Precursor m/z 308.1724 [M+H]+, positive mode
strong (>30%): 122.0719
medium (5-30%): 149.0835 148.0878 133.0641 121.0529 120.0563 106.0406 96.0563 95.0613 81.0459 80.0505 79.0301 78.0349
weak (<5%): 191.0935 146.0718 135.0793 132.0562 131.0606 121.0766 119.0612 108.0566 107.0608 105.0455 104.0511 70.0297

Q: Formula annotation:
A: C14H21N5O3
Q: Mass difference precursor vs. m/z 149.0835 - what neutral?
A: C7H13NO3
Q: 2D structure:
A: CCC(CNC(=O)N1CCN(c2ncccn2)CC1)C(=O)O
Q: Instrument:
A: Bruker timsTOF Pro 2
Q: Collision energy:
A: 60 eV
Q: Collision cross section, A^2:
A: 165.5
